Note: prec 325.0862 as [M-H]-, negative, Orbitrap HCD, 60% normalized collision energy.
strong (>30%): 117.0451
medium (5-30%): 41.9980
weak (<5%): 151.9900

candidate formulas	C17H15ClN4O (+0.1 ppm), C9H13F3N6O4 (-4.8 ppm), C10H12ClFN10 (+4.8 ppm); 39 CHNOPSFCl formulas within 5 ppm
formula	C17H15ClN4O
precursor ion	C17H14ClN4O-
smiles	O=C(Nc1cccc(Cl)c1)N1CC(n2cnc3ccccc32)C1
